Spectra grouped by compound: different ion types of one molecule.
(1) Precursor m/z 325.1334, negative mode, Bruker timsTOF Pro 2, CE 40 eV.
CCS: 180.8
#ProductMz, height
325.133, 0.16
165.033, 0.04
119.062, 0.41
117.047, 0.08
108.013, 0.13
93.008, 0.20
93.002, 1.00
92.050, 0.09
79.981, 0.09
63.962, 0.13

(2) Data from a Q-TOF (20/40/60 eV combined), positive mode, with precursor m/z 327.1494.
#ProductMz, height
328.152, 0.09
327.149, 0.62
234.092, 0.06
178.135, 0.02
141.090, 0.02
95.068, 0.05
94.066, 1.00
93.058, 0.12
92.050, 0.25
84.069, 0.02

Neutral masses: 326.1407 from 325.1334 as [M-H]-, 326.1421 from 327.1494 as [M+H]+.
Q: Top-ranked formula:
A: C14H22N4O3S
Q: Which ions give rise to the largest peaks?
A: from the [M-H]- precursor, 119.062 C7H7N2-; 108.013 C2H6NO2S-; 93.002 C2H5O2S-; 92.050 C6H6N-; 63.962 O2S-
Q: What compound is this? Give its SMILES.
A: CCS(=O)(=O)NCC(=O)N1CCN(Cc2cccnc2)CC1
Q: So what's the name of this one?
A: N-(2-oxo-2-{4-[(pyridin-3-yl)methyl]piperazin-1-yl}ethyl)ethane-1-sulfonamide
